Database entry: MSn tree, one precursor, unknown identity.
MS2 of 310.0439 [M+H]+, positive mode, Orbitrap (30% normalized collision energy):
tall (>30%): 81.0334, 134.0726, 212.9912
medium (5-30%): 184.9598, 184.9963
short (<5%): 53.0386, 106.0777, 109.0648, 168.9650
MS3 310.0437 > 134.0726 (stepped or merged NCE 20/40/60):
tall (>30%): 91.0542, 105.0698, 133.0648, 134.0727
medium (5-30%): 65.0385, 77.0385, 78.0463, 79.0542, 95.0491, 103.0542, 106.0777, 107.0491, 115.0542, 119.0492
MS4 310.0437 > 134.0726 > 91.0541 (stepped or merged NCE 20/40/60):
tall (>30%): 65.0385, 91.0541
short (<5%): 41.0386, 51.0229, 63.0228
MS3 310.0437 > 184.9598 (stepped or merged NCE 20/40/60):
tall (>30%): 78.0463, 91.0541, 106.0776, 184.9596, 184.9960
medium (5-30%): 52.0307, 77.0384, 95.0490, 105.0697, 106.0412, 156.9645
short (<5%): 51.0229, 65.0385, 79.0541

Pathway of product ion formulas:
C14H17BrNO2+ -(C5H7BrNO)-> C9H10O+ -(C2H3O)-> C7H7+
C14H17BrNO2+ -(C7H11NO)-> C7H6BrO+
Q: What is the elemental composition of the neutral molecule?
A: C14H16BrNO2
Q: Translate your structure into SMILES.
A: c1ccoc1CNCc1cc(Br)ccc1OCC
